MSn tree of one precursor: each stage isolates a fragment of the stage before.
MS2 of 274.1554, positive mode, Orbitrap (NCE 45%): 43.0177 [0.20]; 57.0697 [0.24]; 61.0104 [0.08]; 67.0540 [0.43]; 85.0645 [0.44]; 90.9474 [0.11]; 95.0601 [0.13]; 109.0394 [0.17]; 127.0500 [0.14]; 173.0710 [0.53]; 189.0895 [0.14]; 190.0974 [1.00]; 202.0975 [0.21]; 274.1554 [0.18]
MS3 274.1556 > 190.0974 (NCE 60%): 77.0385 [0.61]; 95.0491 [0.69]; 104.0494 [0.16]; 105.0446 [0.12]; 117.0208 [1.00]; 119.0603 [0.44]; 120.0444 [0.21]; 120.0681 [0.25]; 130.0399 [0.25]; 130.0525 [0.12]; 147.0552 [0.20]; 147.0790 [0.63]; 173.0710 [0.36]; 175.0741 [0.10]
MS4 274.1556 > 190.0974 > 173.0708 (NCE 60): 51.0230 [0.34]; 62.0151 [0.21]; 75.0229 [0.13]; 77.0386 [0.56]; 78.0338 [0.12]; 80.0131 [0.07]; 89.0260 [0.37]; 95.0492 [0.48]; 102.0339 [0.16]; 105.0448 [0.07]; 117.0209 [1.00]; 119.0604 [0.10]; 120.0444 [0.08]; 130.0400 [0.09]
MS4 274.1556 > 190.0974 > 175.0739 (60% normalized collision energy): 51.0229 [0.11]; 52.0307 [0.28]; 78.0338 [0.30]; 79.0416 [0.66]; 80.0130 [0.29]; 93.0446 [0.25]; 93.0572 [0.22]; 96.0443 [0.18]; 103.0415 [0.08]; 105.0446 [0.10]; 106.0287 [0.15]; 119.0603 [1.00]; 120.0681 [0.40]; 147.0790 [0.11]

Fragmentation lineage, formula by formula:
C15H20N3O2+ -(C5H8O)-> C10H12N3O+ -(H3N)-> C10H9N2O+
C15H20N3O2+ -(C5H8O)-> C10H12N3O+ -(CH3)-> C9H9N3O+
Adduct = [M+H]+
Formula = C15H19N3O2
Smiles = COc1ccc2nc(NCC3CCCO3)c(C)nc2c1
